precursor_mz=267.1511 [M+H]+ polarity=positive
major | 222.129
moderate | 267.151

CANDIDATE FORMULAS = C16H23ClO (+0.3 ppm), C15H23O2P (+1.0 ppm), C14H19FN2O2 (+2.9 ppm), C12H24FO3P (-3.3 ppm); 13 CHNOPSFCl formulas within 10 ppm
FORMULA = C14H19FN2O2
FRAGMENTS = 222.129 C13H17FNO+
NEUTRAL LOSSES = CH3NO (formamide (or NH3 + CO)) to 222.129
GROUPS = amide, tertiary amine, benzene ring, piperidine, aryl fluoride
SMILES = NC(=O)C1CCCCN1CCOc1cccc(F)c1
INSTRUMENT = Bruker timsTOF Pro 2
COLLISION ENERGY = 20 eV
CCS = 162.4
